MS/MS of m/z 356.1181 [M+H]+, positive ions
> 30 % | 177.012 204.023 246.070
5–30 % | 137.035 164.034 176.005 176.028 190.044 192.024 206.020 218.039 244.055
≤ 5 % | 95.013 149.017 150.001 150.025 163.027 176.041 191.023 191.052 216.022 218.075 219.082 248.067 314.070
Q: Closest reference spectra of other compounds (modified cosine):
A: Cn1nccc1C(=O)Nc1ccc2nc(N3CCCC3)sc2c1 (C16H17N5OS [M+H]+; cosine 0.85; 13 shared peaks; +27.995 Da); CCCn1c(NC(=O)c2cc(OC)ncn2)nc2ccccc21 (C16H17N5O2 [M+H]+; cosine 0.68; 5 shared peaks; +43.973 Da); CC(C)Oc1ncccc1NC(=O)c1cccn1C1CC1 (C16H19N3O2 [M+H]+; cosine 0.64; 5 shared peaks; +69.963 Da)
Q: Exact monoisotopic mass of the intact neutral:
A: 355.1103
Q: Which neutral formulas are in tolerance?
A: C17H17N5O2S (+1.5 ppm), C16H22ClN3O2S (-3.7 ppm), C15H27Cl2NO2S (-8.8 ppm); 87 CHNOPSFCl formulas within 10 ppm
Q: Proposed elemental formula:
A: C17H17N5O2S
Q: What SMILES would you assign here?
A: Cn1nc(C(=O)Nc2ccc3nc(N4CCCC4)sc3c2)ccc1=O
Q: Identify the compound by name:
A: 1-methyl-6-oxo-N-[2-(pyrrolidin-1-yl)-1,3-benzothiazol-6-yl]-1,6-dihydropyridazine-3-carboxamide
Q: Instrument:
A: Bruker timsTOF Pro 2
Q: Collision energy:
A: 60 eV
Q: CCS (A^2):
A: 191.7
